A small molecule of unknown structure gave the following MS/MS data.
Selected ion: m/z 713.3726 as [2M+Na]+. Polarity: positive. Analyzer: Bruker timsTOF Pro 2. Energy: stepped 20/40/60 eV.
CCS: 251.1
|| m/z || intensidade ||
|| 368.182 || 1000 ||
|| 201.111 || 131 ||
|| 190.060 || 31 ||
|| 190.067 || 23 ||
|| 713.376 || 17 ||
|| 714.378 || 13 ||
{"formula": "C16H23N7O2", "name": "3-[1-(2-methoxyethyl)-1H-pyrazol-4-yl]-1-[1-(pyrimidin-2-yl)piperidin-3-yl]urea", "smiles": "COCCn1cc(NC(=O)NC2CCCN(c3ncccn3)C2)cn1"}
